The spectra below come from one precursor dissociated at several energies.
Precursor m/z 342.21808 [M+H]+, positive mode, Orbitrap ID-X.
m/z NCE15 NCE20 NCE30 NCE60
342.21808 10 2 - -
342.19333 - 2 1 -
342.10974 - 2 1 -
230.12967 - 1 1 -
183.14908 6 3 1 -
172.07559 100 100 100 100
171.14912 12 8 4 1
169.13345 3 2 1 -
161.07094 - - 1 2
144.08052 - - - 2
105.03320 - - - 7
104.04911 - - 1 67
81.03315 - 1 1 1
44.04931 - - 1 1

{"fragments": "172.07559 C11H10NO+, 171.14912 C9H19N2O+", "formula": "C20H27N3O2", "smiles": "Cc1nc(-c2ccccc2)oc1CN1CCN(CC2CCCO2)CC1"}
